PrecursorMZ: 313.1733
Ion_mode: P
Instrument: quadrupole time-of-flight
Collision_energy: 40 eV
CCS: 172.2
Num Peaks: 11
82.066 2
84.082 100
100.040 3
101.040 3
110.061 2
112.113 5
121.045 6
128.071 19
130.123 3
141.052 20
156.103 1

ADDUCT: [M+H]+
FORMULA: C16H22F2N2O2
FRAGMENTS: 141.052 C8H7F2+; 130.123 C7H16NO+; 128.071 C6H10NO2+; 112.113 C7H14N+; 84.082 C5H10N+
SMILES: Fc1ccc(CCNC(=O)N2CCC(OCC)CC2)c(F)c1
